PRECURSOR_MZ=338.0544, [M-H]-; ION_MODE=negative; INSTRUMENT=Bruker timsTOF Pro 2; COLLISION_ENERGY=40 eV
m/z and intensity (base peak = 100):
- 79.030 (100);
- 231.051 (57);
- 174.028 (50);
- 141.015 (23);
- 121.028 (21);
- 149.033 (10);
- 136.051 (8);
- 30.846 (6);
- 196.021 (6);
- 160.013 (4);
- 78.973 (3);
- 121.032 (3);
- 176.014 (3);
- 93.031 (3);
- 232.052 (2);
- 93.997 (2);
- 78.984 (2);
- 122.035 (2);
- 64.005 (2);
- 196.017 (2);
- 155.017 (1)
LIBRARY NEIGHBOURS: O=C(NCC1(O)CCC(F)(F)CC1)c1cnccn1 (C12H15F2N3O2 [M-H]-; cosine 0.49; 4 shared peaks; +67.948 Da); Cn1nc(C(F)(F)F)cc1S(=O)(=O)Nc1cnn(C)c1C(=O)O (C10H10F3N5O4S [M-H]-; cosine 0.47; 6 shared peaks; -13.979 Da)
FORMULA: C10H12F3N5O3S
FRAGMENTS: 231.051 C8H6F3N4O-; 149.033 C5H4F3N2-; 79.030 C4H3N2-; 78.973 HNO2S-
SMILES: Cn1cc(-c2noc(CCNS(C)(=O)=O)n2)c(C(F)(F)F)n1
